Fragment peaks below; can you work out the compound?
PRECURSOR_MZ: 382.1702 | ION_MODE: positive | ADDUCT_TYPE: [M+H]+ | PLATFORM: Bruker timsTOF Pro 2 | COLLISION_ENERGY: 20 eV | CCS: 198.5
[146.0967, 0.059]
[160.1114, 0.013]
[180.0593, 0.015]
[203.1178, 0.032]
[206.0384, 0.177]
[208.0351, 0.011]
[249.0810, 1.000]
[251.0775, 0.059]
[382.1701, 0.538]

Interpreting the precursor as [M+H]+ gives M = 382.1702 - 1.0073, i.e. 381.1629 Da.
Considering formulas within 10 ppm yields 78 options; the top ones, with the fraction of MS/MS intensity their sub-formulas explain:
C12H25ClFN9S +0.8 ppm, 100%
C17H24FN5O2S -1.4 ppm, 100%
C20H23N5OS +1.6 ppm, 100%
C18H28N3O2PS -2.8 ppm, 100%
C16H23N5O6 -5.0 ppm, 99%
The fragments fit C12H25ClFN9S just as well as C20H23N5OS, but the true formula is C20H23N5OS (+1.6 ppm, RDBE 12).
Interpretation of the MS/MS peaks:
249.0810 C11H13N4OS+, loss of C9H11N
206.0384 C9H8N3OS+, loss of C11H16N2
203.1178 C12H15N2O+, loss of C8H9N3S
146.0967 C10H12N+, loss of C10H12N4OS
So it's Cc1nc(-c2cnn(C)c2)sc1C(=O)NCCN1c2ccccc2CC1C, which fits C20H23N5OS.
